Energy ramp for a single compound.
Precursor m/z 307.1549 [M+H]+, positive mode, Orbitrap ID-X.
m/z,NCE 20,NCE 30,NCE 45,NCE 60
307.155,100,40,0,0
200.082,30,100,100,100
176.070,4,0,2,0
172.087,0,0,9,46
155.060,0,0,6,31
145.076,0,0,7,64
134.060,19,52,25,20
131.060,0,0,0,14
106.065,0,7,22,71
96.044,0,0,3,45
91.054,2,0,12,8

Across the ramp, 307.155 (C18H19N4O+) is the base peak at the low end and 200.082 (C11H10N3O+) at the high end.
What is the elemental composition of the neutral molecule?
C18H18N4O
What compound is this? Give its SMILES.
CCc1c(C(=O)N(C)c2ccccc2)cnn1-c1ccccn1
Library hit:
5-ethyl-N-methyl-N-phenyl-1-(2-pyridinyl)-1H-pyrazole-4-carboxamide
